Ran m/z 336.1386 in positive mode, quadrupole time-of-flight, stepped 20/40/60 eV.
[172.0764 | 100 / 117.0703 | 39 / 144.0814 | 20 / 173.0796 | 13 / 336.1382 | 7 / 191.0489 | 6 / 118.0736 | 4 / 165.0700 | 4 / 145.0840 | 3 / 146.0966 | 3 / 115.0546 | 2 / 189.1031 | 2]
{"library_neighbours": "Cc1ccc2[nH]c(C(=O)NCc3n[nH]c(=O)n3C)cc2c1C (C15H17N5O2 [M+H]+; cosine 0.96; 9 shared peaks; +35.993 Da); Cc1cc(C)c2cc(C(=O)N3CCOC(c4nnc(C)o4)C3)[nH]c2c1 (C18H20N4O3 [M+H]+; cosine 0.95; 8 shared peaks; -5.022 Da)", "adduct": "[M+H]+", "formula": "C16H21N3O3S", "fragments": "172.0764 C11H10NO+; 144.0814 C10H10N+", "smiles": "Cc1ccc2[nH]c(C(=O)N3CCCC3CS(N)(=O)=O)cc2c1C"}
